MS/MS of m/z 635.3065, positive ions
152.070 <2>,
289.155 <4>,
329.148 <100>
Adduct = [2M+Na]+
Neutral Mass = 306.1580
Formula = C16H22N2O4
Fragments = 329.148 C16H22N2NaO4+; 289.155 C16H21N2O3+
Smiles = CNC(=O)C1(COC)CCCN1C(=O)c1ccccc1OC
Instrument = Bruker timsTOF Pro 2
Collision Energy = 60 eV
Ccs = 242.0
